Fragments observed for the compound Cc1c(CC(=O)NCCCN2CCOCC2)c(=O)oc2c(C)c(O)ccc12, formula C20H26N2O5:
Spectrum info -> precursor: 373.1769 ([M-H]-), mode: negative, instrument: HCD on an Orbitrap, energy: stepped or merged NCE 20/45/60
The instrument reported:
122.0364:3 123.0442:14 144.0570:6 157.0647:4 159.0803:25 161.0595:14 175.0751:3 188.0465:4 201.0542:28 202.0620:15 203.0699:60 216.0651:2 229.0490:18 237.1228:2 329.1850:5 373.1750:100
